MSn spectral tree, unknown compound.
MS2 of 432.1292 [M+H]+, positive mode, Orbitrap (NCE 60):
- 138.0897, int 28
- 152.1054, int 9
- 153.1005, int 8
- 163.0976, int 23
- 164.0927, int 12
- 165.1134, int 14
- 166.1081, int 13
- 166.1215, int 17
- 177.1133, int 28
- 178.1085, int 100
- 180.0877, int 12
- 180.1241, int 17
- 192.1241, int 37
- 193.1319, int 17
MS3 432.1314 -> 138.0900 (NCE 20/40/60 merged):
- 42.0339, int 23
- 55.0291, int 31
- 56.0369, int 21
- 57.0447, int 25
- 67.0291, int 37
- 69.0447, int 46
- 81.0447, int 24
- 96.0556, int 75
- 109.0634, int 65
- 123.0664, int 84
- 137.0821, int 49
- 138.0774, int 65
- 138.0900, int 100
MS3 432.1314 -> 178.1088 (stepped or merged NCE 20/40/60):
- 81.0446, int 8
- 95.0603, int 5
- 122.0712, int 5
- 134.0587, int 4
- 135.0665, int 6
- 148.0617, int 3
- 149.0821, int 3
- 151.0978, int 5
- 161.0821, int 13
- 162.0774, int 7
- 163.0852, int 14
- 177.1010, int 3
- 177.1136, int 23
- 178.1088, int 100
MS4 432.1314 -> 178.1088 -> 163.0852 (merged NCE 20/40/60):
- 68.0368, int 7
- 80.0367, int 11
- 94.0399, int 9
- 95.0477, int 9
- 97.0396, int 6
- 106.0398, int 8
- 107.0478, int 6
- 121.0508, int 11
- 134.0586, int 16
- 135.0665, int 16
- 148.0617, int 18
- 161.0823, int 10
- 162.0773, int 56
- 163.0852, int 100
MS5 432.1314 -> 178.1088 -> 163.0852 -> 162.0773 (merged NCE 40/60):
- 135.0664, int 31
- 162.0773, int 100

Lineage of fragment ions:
C17H21F3N5O3S+ -(C11H11F3NO3S)-> C6H10N4+
C17H21F3N5O3S+ -(C9H9F3O3S)-> C8H12N5+ -(CH3)-> C7H9N5+ -(H)-> C7H8N5+
- Write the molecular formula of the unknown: C17H20F3N5O3S
- SMILES: N(C)(C)c1nc(N2CCOCC2)ncc1NS(=O)(=O)c1cccc(C(F)(F)F)c1
